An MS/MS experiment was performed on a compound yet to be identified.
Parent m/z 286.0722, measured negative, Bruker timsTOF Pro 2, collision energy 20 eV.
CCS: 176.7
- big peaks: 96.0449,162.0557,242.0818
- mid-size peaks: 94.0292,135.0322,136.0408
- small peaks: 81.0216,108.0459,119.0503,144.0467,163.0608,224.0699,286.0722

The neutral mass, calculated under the [M-H]- assumption, is 286.0722 + 1.0073 = 287.0795 Da.
There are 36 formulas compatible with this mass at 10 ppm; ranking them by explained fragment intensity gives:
C15H13NO5 +0.4 ppm, 100%
C8H13N7O3S -2.0 ppm, 100%
C12H14FNO6 -3.6 ppm, 100%
C11H9N7O3 +9.7 ppm, 100%
Spectrum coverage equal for C15H13NO5 and C11H9N7O3. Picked C15H13NO5, +0.4 ppm, RDBE 10.
With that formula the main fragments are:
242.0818 C14H12NO3-, loss of carbon dioxide (CO2)
162.0557 C9H8NO2-, loss of C6H4O3
136.0408 C7H6NO2-, loss of C8H6O3
135.0322 C7H5NO2-, loss of C8H7O3
96.0449 C5H6NO-, loss of C10H6O4
Substructures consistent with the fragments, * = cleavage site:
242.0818 *c1ccc(CNC(=O)C2Cc3ccccc3O2)o1
162.0557 *NC(=O)C1Cc2ccccc2O1
96.0449 *NCc1ccc(*)o1
Solution: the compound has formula C15H13NO5 and SMILES c1ccc2c(c1)CC(C(=O)NCc1ccc(C(=O)O)o1)O2.
